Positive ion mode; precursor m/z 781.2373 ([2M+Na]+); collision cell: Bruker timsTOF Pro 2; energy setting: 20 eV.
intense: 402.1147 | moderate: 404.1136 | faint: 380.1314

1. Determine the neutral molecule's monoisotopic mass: 379.1242
2. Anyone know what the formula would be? C22H21NO3S
